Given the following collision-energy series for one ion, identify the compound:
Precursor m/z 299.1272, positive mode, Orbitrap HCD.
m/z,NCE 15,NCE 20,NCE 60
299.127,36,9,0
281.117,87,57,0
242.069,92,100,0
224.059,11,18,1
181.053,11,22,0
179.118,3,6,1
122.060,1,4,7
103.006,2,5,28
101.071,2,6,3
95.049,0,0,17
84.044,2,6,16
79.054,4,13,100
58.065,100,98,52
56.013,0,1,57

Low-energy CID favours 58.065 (C3H8N+), whereas high-energy CID favours 79.054 (C6H7+).
adduct: [M+H]+
formula: C13H19ClN4O2
smiles: O=C(NC1CC(Cn2cc(Cl)cn2)CC1O)N1CCC1
